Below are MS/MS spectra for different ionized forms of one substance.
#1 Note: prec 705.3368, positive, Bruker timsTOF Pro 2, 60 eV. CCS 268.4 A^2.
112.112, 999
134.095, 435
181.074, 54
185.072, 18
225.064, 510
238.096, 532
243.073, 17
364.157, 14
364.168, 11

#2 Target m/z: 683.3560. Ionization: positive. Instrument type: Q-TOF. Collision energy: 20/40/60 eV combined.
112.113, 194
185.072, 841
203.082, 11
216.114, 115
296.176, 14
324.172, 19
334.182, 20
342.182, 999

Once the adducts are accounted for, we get 341.1738 from 705.3368 as [2M+Na]+, 341.1744 from 683.3560 as [2M+H]+.
{"formula": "C19H23N3O3", "fragments": "from the [2M+Na]+ precursor, 238.096 C12H13N3NaO+; 181.074 C10H10N2Na+; 134.095 C7H13NNa+; 112.112 C7H14N+", "smiles": "Cc1nn(-c2ccccc2)cc1C(=O)N(C)C1(C(=O)O)CCCCC1"}
